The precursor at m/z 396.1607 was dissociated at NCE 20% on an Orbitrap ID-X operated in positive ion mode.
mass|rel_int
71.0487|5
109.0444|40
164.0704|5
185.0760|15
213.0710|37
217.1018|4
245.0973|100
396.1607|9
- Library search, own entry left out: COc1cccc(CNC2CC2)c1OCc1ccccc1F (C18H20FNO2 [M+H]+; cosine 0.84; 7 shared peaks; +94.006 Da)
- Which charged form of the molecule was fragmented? [M+H]+
- What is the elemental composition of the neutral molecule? C23H22FNO4
- What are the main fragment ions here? 245.0973 C15H14FO2+, 213.0710 C14H10FO+, 185.0760 C13H10F+, 164.0704 C9H10NO2+, 109.0444 C7H6F+
- What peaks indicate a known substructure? 109.0444 = fluorobenzyl
- Annotated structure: COc1cccc(CNCc2ccc(C(=O)O)cc2)c1OCc1ccccc1F
